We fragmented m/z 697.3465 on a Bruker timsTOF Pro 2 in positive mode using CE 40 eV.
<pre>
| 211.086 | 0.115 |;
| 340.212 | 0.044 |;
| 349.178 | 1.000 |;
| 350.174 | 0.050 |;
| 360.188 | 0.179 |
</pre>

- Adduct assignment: [2M+H]+
- Proposed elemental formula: C19H20N6O
- For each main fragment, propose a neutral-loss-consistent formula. 349.178 C19H21N6O+, 211.086 C13H11N2O+
- Resolved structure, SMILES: Cc1nnc2n1CCN(C(=O)c1cc(C3CC3)nn1-c1ccccc1)C2
